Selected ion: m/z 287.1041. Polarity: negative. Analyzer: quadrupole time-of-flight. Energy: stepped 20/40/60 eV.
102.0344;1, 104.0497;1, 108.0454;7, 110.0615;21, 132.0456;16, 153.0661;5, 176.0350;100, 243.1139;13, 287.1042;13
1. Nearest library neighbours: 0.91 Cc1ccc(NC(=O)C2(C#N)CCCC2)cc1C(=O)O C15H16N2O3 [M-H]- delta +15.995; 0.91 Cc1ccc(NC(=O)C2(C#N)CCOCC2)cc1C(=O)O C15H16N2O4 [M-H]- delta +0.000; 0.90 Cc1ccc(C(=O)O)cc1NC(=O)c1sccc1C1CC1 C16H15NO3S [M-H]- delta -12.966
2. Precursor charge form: [M-H]-
3. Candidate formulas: C15H22ClFS (-0.4 ppm), C15H16N2O4 (+1.3 ppm), C14H21ClO4 (-5.1 ppm); 39 CHNOPSFCl formulas within 10 ppm
4. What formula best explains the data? C15H16N2O4
5. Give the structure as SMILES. N#CC1(C(=O)NCc2cccc(C(=O)O)c2)CCOCC1
